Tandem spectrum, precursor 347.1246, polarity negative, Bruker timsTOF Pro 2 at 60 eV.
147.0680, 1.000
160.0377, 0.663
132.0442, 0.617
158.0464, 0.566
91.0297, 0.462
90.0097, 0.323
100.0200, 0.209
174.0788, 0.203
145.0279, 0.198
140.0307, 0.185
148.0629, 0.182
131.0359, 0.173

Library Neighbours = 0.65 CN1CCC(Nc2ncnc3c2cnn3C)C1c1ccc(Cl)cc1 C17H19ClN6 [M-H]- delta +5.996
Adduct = [M-H]-
Neutral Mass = 348.1310
Formula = C16H15F3N6
Smiles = Cn1ncc2c(NC3CN(c4ccc(C(F)(F)F)cc4)C3)ncnc21
Name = N-{1-methyl-1H-pyrazolo[3,4-d]pyrimidin-4-yl}-1-[4-(trifluoromethyl)phenyl]azetidin-3-amine
